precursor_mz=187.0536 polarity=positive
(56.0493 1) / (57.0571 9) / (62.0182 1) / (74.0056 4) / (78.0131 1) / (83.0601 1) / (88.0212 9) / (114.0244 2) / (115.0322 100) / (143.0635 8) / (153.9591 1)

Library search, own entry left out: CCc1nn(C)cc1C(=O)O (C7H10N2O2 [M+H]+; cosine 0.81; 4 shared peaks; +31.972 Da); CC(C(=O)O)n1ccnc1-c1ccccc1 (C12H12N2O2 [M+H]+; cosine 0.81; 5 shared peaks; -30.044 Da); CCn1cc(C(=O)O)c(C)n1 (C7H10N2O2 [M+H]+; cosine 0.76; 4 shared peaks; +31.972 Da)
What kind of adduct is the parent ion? [M+H]+
Possible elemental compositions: C7H10N2O2S (+0.1 ppm), C5H4F2N6 (-1.2 ppm), C6H12ClFO3 (+2.3 ppm), C7H7F5 (-2.5 ppm), C15H6 (-3.4 ppm); 6 CHNOPSFCl formulas within 5 ppm
Composition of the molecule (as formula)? C7H10N2O2S
Any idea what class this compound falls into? Imidazoles
Identify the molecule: Carbimazole
Best-matching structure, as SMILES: c1cn(C(=O)OCC)c(=S)n1C
Instrument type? Orbitrap ID-X
Collision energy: NCE 30
